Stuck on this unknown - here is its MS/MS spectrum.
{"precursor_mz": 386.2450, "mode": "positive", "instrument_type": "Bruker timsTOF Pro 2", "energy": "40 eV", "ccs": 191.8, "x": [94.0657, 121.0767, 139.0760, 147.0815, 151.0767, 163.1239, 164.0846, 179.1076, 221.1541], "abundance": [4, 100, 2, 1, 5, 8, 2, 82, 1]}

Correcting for [M+H]+, the parent compound comes out at 386.2450 - 1.0073 = 385.2377 Da.
Considering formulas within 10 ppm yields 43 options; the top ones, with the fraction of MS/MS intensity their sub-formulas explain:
C19H32FN3O4 +0.1 ppm, 100%
C20H36NO4P -1.2 ppm, 100%
C15H31N9OS +1.3 ppm, 100%
C16H33F2N3O5 -2.9 ppm, 100%
C22H31N3O3 +3.1 ppm, 100%
Coverage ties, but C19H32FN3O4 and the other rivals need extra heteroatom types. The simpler C22H31N3O3 is right (+3.1 ppm; RDBE 9).
Consistent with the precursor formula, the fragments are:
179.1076 C11H15O2+, loss of C11H17N3O
163.1239 C10H15N2+, loss of C12H17NO3
121.0767 C7H9N2+, loss of C15H23NO3
94.0657 C6H8N+, loss of C16H24N2O3
Parts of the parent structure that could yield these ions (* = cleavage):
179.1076 *C(C)(C)c1ccc(OC)c(OC)c1
163.1239 *C1CCCc2cnn(C(C)C)c21
This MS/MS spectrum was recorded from COc1ccc(C(C)(C)C(=O)NC2CCCc3cnn(C(C)C)c32)cc1OC, which has the formula C22H31N3O3.
